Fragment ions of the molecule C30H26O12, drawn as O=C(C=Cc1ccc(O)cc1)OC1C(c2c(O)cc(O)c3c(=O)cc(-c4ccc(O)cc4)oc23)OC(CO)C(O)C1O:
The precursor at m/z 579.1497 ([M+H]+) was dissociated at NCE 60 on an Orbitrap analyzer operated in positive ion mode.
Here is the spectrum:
STRONG, 30-100%: 119.0488 [C8H7O+]; 147.0437 [C9H7O2+]; 283.0604 [C16H11O5+]; 313.0711 [C17H13O6+]. MEDIUM, 5-30%: 91.0539 [C7H7+]; 121.0281; 271.0602 [C15H11O5+]; 284.0682 [C16H12O5+]; 295.0604 [C17H11O5+]; 297.0761 [C17H13O5+]; 323.0919 [C19H15O5+]; 337.0709 [C19H13O6+]. WEAK, 0-5%: 65.0383 [C5H5+]; 308.0682 [C18H12O5+]; 309.0759 [C18H13O5+]; 311.0553 [C17H11O6+]; 325.0714 [C18H13O6+]; 327.0859 [C18H15O6+].
